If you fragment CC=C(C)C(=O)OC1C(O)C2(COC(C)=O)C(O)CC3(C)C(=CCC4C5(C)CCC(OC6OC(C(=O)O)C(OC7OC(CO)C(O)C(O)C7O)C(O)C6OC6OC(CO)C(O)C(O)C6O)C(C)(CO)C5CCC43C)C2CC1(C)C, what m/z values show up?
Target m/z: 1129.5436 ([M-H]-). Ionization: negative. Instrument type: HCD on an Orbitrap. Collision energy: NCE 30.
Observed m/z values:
(85.0292 100) C4H5O2- / (89.0241 85) C3H5O3- / (101.0241 71) C4H5O3- / (71.0135 61) C3H3O2- / (113.0242 51) C5H5O3- / (139.0034 50) / (119.0347 47) C4H7O4- / (59.0135 42) C2H3O2- / (99.0448 30) C5H7O2- / (95.0136 27) C5H3O2- / (161.0452 14) C6H9O5- / (179.0557 11) C6H11O6-
